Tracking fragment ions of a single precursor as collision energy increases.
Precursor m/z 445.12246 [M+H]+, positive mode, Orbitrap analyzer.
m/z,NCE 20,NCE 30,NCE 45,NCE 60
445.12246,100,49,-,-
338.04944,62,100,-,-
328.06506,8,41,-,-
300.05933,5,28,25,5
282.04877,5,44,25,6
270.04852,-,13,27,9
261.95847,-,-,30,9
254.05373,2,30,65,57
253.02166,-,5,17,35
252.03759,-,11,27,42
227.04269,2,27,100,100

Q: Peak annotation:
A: 338.04944 C13H7F3N5O3+
Q: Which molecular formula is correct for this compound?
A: C20H15F3N6O3
Q: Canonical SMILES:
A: CN(C(=O)Cn1cnc2c(nnn2-c2ccc(OC(F)(F)F)cc2)c1=O)c1ccccc1
